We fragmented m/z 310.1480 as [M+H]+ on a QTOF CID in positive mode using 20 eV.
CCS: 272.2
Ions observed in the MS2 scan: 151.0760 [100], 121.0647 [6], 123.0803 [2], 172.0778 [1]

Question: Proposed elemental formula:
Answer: C16H23NO3S
Question: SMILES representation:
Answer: COc1ccc(OC)c(CN(C(=O)C(C)SC)C2CC2)c1
Question: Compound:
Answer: N-cyclopropyl-N-[(2,5-dimethoxyphenyl)methyl]-2-(methylsulfanyl)propanamide
